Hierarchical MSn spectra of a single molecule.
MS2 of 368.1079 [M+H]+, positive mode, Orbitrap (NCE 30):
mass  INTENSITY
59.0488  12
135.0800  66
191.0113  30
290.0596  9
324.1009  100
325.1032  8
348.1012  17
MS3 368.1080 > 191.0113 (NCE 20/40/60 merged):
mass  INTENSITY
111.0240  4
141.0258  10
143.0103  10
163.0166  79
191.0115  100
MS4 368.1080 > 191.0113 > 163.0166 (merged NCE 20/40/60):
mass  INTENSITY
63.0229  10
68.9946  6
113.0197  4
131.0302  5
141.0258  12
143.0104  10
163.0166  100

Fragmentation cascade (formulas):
C17H15BF4NO3+ -(C9H12BNO2)-> C8H3F4O+ -(CO)-> C7H3F4+
{"formula": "C17H14BF4NO3", "name": "Acoziborole", "smiles": "CC1(C)OB(O)c2cc(NC(=O)c3ccc(F)cc3C(F)(F)F)ccc21"}
